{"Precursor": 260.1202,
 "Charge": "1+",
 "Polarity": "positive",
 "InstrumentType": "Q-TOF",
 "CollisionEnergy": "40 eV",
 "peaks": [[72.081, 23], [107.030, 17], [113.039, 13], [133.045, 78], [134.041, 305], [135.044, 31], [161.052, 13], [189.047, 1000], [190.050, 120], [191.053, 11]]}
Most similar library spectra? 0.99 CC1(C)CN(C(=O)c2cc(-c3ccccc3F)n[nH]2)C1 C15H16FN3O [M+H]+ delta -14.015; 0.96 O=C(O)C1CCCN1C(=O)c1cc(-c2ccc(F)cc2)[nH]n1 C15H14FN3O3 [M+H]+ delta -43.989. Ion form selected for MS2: [M+H]+. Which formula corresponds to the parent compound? C14H14FN3O. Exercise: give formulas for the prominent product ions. 189.047 C10H6FN2O+. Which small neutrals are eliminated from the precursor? C4H9N (pyrrolidine) to 189.047. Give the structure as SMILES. O=C(c1cc(-c2ccccc2F)n[nH]1)N1CCCC1.
